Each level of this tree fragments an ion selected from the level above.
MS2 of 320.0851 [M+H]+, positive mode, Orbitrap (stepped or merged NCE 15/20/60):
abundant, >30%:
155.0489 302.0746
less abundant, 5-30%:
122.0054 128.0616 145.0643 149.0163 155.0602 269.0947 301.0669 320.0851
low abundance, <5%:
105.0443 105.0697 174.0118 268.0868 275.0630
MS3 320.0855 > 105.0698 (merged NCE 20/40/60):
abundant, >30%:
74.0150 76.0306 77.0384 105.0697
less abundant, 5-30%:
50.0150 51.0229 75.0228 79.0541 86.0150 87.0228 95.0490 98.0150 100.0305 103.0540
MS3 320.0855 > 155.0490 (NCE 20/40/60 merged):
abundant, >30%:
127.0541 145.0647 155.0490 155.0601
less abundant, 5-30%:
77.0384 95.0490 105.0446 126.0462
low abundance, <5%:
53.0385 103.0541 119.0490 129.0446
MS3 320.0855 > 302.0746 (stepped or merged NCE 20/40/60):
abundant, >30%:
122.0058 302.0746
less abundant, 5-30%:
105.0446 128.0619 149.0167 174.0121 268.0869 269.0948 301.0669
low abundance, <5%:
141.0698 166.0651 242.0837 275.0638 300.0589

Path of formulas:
C18H14N3OS+ -(C7H7N3S)-> C11H7O+
C18H14N3OS+ -(H2O)-> C18H12N3S+
Question: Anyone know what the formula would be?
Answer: C18H13N3OS
Question: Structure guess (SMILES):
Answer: Cc1ccc2nsnc2c1NC(=O)c1cccc2ccccc12
